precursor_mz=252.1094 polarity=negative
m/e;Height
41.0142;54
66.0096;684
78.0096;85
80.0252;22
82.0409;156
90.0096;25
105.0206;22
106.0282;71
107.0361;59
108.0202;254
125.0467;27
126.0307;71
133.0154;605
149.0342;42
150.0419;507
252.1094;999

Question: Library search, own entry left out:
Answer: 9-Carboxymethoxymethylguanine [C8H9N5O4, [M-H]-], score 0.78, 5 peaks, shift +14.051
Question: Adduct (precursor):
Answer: [M-H]-
Question: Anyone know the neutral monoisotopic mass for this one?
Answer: 253.1175
Question: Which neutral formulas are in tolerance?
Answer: C10H23NO2S2 (-1.4 ppm), C9H19NO7 (+2.1 ppm), C8H17F2N5S (-2.4 ppm), C10H15N5O3 (-3.2 ppm), C10H18ClF2N3 (+3.7 ppm)
Question: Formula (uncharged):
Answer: C10H15N5O3
Question: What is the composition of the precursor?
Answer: C10H14N5O3-
Question: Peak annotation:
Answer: 150.0419 C5H4N5O-, 149.0342 C5H3N5O-, 133.0154 C5HN4O-, 107.0361 C4H3N4-, 106.0282 C4H2N4-
Question: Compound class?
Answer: Imidazopyrimidines
Question: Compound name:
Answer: Omaciclovir
Question: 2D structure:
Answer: n1cn(CC(CO)CCO)c2[nH]c(N)nc(=O)c12
Question: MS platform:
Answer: Orbitrap ID-X, MSn scans merged into one pseudo-MS2
Question: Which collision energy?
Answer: stepped or merged NCE 20/40/45/60
